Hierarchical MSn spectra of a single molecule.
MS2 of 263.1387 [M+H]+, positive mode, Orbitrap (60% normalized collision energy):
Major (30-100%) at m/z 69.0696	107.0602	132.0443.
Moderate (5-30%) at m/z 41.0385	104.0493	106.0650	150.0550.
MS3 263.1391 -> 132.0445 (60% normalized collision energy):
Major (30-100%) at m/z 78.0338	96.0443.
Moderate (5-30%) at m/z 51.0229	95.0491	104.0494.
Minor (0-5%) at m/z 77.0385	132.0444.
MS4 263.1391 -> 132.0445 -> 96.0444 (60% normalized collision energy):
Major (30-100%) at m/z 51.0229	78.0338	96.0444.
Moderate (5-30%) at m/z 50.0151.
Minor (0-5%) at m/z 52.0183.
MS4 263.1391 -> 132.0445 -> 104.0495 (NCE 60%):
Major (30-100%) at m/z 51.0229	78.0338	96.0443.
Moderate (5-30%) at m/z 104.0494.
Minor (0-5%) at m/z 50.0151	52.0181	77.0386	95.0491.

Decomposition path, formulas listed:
C14H19N2O3+ -(C6H13NO2)-> C8H6NO+ -(C3)-> C5H6NO+
C14H19N2O3+ -(C6H13NO2)-> C8H6NO+ -(CO)-> C7H6N+
formula	C14H18N2O3
smiles	O=C(O)CC(NC(=O)C1CCCC1)c1ccccn1
